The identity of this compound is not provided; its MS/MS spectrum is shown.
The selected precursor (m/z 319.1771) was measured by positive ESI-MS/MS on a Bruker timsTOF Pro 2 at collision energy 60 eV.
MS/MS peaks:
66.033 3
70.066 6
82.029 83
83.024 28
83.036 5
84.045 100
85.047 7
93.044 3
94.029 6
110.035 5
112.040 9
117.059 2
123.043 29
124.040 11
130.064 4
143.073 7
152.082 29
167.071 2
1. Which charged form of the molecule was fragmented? [M+H]+
2. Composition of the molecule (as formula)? C16H22N4O3
3. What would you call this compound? 1-tert-butyl-4-[3-(2-propyl-1,3-oxazol-4-yl)-1,2,4-oxadiazol-5-yl]pyrrolidin-2-one
4. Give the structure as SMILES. CCCc1nc(-c2noc(C3CC(=O)N(C(C)(C)C)C3)n2)co1
